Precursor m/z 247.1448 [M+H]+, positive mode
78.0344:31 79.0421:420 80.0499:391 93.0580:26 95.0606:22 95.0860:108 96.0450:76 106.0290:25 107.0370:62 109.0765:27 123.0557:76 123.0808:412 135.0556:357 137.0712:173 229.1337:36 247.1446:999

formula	C14H18N2O2
smiles	C=C(C)C1OCCC1CNC(=O)c1ccncc1
name	N-{[2-(prop-1-en-2-yl)oxolan-3-yl]methyl}pyridine-4-carboxamide
instrument	Bruker timsTOF Pro 2
collision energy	stepped 20/40/60 eV
